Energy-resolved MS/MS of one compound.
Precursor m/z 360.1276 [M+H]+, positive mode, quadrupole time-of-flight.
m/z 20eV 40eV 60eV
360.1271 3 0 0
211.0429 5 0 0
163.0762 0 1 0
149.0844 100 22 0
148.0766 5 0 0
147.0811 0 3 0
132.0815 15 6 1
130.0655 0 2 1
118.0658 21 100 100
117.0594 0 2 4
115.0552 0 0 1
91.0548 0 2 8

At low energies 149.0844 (C9H11NO+) dominates the spectrum; 118.0658 (C8H8N+) does so at high energies.
fragments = 149.0844 C9H11NO+, 132.0815 C9H10N+, 118.0658 C8H8N+
formula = C19H21NO4S
smiles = CC1(C)Cc2cc(S(=O)(=O)N3CC(CO)c4ccccc43)ccc2O1
